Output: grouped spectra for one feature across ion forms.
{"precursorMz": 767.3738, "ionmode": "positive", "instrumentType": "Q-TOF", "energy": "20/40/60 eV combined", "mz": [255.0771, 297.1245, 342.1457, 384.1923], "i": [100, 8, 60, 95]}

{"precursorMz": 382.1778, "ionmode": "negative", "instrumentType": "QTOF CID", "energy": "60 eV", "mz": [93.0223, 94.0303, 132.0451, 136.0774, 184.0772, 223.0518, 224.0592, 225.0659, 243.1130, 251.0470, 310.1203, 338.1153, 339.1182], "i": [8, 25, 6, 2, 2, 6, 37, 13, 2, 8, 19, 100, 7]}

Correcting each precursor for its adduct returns 383.1833 from 767.3738 as [2M+H]+; 383.1851 from 382.1778 as [M-H]-.
FORMULA: C21H25N3O4
FRAGMENTS: from the [2M+H]+ precursor, 384.1923 C21H26N3O4+; 342.1457 C18H20N3O4+; 297.1245 C17H17N2O3+; 255.0771 C14H11N2O3+
SMILES: Cc1ccc(NC(=O)c2ccc(OC(C)C)nc2)cc1C(=O)N1CCOCC1
NAME: N-[4-methyl-3-(morpholine-4-carbonyl)phenyl]-6-(propan-2-yloxy)pyridine-3-carboxamide
